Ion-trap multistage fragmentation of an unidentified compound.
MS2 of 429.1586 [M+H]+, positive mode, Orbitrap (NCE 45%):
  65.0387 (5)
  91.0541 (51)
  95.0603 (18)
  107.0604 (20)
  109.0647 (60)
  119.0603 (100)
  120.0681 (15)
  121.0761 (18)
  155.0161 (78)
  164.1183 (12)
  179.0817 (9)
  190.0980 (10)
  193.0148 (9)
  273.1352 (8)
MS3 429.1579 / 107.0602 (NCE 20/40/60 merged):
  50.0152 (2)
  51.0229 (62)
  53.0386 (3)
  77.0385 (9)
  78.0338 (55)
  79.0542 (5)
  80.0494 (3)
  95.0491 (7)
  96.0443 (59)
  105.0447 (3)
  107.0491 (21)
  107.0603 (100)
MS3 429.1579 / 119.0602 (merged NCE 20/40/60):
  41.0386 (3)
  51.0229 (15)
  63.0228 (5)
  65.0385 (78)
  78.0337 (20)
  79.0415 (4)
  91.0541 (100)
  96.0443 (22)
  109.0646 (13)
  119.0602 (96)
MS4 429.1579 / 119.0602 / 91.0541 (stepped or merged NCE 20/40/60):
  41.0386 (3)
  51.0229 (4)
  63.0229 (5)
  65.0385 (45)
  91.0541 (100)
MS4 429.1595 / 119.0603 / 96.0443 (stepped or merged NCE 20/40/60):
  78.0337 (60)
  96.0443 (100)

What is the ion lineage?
C21H25N4O4S+, minus C15H18N2O4S gives C6H7N2+
C21H25N4O4S+, minus C14H18N2O4S gives C7H7N2+, minus N2 gives C7H7+
FORMULA: C21H24N4O4S
SMILES: Cc1ccc(S(=O)(=O)N2C(=O)CCC2C(=O)N2CCN(c3ccccn3)CC2)cc1
NAME: 1-(4-METHYLBENZENESULFONYL)-5-[4-(PYRIDIN-2-YL)PIPERAZINE-1-CARBONYL]PYRROLIDIN-2-ONE
